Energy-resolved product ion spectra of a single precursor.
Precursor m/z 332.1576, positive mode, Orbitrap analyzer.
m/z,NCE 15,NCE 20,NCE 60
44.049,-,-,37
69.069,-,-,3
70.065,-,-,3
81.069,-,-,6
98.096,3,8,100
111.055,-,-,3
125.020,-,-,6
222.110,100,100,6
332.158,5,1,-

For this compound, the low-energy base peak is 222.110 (C10H15F3NO+) and the high-energy base peak is 98.096 (C6H12N+).
Ionized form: [M+H]+
Formula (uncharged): C15H20F3N3O2
Which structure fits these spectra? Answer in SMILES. Cc1cnc(OCC2CCCN(C(=O)CCC(F)(F)F)C2)nc1
